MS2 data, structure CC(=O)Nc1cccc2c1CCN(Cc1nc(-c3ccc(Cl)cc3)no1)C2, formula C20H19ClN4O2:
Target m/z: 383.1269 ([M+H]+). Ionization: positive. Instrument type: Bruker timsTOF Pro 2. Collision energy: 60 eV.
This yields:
132.0815 <100>  117.0582 <14>  174.0921 <12>  115.0552 <9>  130.0659 <5>  203.1186 <4>  105.0709 <4>  133.0656 <3>  131.0737 <3>
